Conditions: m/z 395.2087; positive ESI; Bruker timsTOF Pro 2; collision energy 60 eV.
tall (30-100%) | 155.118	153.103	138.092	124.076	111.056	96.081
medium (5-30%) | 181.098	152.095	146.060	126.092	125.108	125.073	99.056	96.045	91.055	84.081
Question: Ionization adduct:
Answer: [M+H]+
Question: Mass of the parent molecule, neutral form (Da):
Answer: 394.2005
Question: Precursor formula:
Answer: C22H27N4O3+
Question: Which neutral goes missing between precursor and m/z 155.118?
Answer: C14H12N2O2
Question: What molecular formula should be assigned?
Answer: C22H26N4O3
Question: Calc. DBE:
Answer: 12
Question: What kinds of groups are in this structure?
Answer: lactam; urea; benzene ring; pyridine; piperidine
Question: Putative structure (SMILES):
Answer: CN1CC2C(CCCN2C(=O)NCc2ccc(Cn3ccccc3=O)cc2)C1=O
